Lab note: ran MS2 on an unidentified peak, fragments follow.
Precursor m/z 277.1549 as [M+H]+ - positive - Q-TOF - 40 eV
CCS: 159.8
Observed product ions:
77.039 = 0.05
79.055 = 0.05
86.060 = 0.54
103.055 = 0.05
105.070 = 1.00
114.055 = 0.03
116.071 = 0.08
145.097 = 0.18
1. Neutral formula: C15H20N2O3
2. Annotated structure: CNC(=O)C1CN(C(=O)Cc2cccc(C)c2)CCO1
